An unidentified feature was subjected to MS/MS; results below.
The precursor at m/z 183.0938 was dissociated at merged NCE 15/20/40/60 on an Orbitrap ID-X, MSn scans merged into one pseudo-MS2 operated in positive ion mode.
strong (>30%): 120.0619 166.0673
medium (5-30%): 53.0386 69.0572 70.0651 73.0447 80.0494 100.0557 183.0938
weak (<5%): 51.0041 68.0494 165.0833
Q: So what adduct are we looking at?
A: [M+H]+
Q: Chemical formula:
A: C6H12F2N2O2
Q: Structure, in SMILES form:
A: FC(F)C(N)(CCCN)C(=O)O
Q: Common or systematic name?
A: Eflornithine
